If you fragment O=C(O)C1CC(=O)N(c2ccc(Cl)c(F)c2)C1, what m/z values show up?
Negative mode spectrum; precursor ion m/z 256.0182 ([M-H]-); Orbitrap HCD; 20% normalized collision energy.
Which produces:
TALL:
99.009 [C4H3O3-]	212.028 [C10H8ClFNO-]	256.018 [C11H8ClFNO3-]
MEDIUM:
144.002 [C6H4ClFN-]	226.007 [C10H6ClFNO2-]
SHORT:
55.019 [C3H3O-]
